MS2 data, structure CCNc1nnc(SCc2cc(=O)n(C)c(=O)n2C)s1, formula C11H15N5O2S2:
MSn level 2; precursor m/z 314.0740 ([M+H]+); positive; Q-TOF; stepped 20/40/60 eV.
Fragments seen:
# Peak m/z	intensity
88.022	0.574
130.044	0.784
142.043	0.333
154.074	0.372
155.081	0.694
161.008	0.331
185.038	0.895
314.074	1.000
Collision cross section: 165.9
